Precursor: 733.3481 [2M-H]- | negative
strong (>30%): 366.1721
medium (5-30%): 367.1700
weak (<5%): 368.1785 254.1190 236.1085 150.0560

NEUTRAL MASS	367.1784
FORMULA	C22H25NO4
FRAGMENTS	366.1721 C22H24NO4-, 254.1190 C16H16NO2-
SMILES	c1ccccc1C(OC1CCCC1)C(=O)NCCc1cccc(C(=O)O)c1
INSTRUMENT	Bruker timsTOF Pro 2
COLLISION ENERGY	stepped 20/40/60 eV
CCS	271.2
